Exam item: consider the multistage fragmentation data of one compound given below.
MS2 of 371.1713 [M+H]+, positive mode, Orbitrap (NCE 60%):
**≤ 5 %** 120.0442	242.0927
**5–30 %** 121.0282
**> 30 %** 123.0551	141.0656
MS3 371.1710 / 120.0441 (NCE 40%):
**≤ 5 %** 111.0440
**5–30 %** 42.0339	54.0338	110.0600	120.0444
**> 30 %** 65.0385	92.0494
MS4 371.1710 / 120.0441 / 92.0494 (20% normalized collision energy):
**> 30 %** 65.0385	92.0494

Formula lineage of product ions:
C19H23N4O4+, minus C12H17N3O3 gives C7H6NO+, minus CO gives C6H6N+
Anyone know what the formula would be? C19H22N4O4
Structural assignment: Cc1cc(C(=O)Nc2ccc(C(=O)N3CCC(C(=O)O)CC3)cc2)nn1C
